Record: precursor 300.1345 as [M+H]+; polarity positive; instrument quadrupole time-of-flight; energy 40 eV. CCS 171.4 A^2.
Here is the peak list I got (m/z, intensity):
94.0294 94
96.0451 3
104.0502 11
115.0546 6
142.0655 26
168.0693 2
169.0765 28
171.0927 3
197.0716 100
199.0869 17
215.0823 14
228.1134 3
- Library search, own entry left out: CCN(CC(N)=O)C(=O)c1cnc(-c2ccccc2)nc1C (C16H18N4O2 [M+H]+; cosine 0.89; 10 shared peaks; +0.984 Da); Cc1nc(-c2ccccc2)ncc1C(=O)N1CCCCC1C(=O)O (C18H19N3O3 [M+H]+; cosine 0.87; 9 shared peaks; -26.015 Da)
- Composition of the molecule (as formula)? C16H17N3O3
- Main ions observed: 199.0869 C12H11N2O+, 197.0716 C12H9N2O+, 171.0927 C11H11N2+, 169.0765 C11H9N2+, 94.0294 C5H4NO+
- Give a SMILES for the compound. Cc1nc(-c2ccccc2)ncc1C(=O)N(C)C(C)C(=O)O
- Compound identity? 2-[N-methyl-1-(4-methyl-2-phenylpyrimidin-5-yl)formamido]propanoic acid
